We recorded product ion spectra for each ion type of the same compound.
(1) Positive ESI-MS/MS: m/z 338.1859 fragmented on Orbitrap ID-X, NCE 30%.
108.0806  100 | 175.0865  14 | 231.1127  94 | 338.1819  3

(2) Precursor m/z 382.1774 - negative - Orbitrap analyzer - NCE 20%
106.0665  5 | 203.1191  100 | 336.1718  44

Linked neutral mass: 337.1786 from 338.1859 as [M+H]+, 337.1792 from 382.1774 as [M+HCOO]-
FORMULA: C20H23N3O2
FRAGMENTS: from the [M+HCOO]- precursor, 336.1718 C20H22N3O2-; 203.1191 C12H15N2O-; 106.0665 C7H8N-
SMILES: CCC(=O)N1CCCc2ccc(NC(=O)Nc3cccc(C)c3)cc21
